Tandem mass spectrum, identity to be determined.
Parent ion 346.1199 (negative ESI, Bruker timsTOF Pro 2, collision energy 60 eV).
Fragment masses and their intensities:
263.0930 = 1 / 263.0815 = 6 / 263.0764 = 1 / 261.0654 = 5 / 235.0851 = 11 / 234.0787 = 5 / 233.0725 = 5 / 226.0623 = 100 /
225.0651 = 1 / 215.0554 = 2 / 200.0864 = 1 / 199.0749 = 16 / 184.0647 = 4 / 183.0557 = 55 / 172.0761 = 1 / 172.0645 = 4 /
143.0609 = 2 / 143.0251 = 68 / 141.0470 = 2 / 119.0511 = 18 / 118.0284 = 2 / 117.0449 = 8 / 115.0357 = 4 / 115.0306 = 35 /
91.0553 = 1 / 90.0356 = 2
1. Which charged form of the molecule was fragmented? [M-H]-
2. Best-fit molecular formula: C20H17N3O3
3. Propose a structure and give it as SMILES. Cc1cc(=O)[nH]c(-c2cccc(NC(=O)c3ccc4c(c3)COC4)c2)n1
